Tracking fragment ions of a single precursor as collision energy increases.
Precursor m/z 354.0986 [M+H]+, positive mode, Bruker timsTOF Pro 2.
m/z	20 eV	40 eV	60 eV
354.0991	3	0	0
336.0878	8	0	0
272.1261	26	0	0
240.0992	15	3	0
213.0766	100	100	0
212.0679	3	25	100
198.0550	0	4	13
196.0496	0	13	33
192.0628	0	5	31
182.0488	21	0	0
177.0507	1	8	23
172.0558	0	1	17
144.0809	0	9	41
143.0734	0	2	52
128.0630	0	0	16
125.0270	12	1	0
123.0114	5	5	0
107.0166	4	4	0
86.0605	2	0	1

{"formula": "C14H18F3NO4S", "name": "1-(2-methoxyethanesulfonyl)-5-[3-(trifluoromethyl)phenyl]pyrrolidin-3-ol", "smiles": "COCCS(=O)(=O)N1CC(O)CC1c1cccc(C(F)(F)F)c1"}
